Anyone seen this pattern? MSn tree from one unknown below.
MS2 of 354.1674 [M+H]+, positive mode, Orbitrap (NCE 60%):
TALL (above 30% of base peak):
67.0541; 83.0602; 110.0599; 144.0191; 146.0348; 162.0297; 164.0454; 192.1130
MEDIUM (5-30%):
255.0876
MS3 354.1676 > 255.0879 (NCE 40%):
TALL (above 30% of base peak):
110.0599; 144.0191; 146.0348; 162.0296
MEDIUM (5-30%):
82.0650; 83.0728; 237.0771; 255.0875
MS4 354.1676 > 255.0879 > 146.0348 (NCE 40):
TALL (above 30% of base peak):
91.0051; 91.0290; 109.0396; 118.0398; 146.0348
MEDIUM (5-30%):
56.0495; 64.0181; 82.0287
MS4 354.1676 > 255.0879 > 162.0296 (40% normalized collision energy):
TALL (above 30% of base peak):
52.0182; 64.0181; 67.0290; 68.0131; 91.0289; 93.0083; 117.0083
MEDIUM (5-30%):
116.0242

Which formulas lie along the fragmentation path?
C17H20N7O2+ -(C4H9N3)-> C13H11N4O2+ -(C6H7NO)-> C7H4N3O+
Formula: C17H19N7O2
Smiles: Cc1cnn(C2CCCN(C(=O)c3ccnc4c(C(N)=O)cnn34)C2)c1
